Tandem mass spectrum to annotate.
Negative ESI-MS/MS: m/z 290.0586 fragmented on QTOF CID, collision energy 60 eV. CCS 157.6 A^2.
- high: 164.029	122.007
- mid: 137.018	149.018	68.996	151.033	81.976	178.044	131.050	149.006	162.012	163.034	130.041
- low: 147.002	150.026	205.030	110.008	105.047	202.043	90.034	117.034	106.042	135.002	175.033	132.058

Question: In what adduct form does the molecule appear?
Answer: [M-H]-
Question: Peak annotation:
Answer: 164.029 C7H6N3S-, 151.033 C7H7N2S-, 149.018 C7H5N2S-, 137.018 C6H5N2S-, 68.996 CF3-
Question: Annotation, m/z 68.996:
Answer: CF3-
Question: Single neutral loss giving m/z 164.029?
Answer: C4H5F3O
Question: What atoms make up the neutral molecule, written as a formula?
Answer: C11H12F3N3OS
Question: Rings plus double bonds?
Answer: 6
Question: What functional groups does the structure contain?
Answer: alcohol, aniline nitrogen, thiophene, pyrimidine, trifluoromethyl
Question: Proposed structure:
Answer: CC(O)(CNc1ncnc2scc(C)c12)C(F)(F)F
